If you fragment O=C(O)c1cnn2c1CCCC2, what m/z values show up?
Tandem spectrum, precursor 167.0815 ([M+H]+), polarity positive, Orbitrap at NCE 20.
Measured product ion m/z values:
81.044:3 [C4H5N2+]
121.076:3 [C7H9N2+]
123.092:9 [C7H11N2+]
149.071:5 [C8H9N2O+]
167.082:100 [C8H11N2O2+]
